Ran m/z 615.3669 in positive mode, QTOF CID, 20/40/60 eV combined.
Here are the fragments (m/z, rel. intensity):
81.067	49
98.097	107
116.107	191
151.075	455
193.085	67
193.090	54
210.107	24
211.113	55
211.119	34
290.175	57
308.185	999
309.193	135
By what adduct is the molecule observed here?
[2M+H]+
MONOISOTOPIC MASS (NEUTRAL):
307.1784
Suggest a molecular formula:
C17H25NO4
Annotated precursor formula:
C34H51N2O8+
Top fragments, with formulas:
308.185 C17H26NO4+, 290.175 C17H24NO3+, 151.075 C9H11O2+, 116.107 C6H14NO+, 98.097 C6H12N+
Annotated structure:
COc1ccc(CCC(=O)NC2CCC(O)CC2)cc1OC
